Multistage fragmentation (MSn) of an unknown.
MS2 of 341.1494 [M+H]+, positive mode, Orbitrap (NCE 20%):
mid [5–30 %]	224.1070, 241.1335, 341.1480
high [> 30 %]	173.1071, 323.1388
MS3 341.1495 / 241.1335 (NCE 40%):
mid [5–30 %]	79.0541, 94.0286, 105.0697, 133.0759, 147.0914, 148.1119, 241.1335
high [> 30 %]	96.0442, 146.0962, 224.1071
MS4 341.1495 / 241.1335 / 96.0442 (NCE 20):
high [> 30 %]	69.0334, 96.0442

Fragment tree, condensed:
C19H21N2O4+, minus C4H4O3 gives C15H17N2O+, minus C10H11N gives C5H6NO+
Q: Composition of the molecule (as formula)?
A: C19H20N2O4
Q: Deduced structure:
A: CCc1ccc(C2CC(c3ccco3)=NN2C(=O)CCC(=O)O)cc1
